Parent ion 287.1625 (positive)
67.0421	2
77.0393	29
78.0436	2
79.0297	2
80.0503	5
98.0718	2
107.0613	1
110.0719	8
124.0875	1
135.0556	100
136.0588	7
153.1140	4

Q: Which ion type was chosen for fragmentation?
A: [M+H]+
Q: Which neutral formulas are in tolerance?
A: C11H19FN6O2 (-0.4 ppm), C14H18N6O (+3.5 ppm), C16H24F2S (-5.1 ppm), C14H26N2S2 (+5.2 ppm), C13H25F3OS (-9.1 ppm); 20 CHNOPSFCl formulas within 10 ppm
Q: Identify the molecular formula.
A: C14H18N6O
Q: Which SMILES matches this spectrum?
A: CCc1nnc2n1CCN(C(=O)c1n[nH]c3c1CCC3)C2
Q: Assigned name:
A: 7-{1H,4H,5H,6H-cyclopenta[c]pyrazole-3-carbonyl}-3-ethyl-5H,6H,7H,8H-[1,2,4]triazolo[4,3-a]pyrazine
Q: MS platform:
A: Bruker timsTOF Pro 2
Q: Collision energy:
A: 60 eV
Q: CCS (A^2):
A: 172.8
